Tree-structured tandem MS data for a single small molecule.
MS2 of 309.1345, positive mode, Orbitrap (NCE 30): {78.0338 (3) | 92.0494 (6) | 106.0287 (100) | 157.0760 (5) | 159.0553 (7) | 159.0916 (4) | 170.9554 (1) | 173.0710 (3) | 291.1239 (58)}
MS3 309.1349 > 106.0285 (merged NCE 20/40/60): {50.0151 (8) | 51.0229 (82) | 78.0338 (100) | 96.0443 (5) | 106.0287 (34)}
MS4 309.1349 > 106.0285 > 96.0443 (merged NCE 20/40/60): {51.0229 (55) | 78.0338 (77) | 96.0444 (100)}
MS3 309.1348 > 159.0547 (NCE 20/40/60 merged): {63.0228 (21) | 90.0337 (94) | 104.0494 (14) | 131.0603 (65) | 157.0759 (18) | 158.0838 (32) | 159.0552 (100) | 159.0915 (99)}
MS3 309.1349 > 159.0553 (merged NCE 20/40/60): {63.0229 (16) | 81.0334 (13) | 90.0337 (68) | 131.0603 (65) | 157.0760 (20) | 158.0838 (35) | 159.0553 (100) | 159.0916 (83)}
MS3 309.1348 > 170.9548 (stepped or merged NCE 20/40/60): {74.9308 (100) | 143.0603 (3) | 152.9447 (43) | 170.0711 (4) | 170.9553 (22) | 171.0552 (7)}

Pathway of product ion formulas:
C17H17N4O2+ -(C11H13N3O)-> C6H4NO+
Adduct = [M+H]+
Formula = C17H16N4O2
Name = nifenazone
Smiles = Cc1c(NC(=O)c2cccnc2)c(=O)n(-c2ccccc2)n1C
